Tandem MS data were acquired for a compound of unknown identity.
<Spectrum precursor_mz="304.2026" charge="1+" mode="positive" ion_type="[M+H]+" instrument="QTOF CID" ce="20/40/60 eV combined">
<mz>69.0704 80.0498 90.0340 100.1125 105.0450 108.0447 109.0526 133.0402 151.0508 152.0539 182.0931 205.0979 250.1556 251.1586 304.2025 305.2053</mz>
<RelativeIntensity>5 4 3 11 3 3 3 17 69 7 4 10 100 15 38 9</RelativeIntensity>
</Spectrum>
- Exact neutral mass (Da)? 303.1947
- Looking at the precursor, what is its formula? C17H26N3O2+
- Label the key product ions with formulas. 250.1556 C13H20N3O2+; 205.0979 C11H13N2O2+; 151.0508 C7H7N2O2+; 133.0402 C7H5N2O+; 100.1125 C6H14N+
- Identify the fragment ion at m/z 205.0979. C11H13N2O2+
- Loss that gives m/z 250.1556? C4H6
- What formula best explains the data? C17H25N3O2
- What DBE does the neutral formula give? 7
- Structural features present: urea, pyridine
- In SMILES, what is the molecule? CN(CC1CCC1)C(=O)NCc1ccnc(OCC2CC2)c1
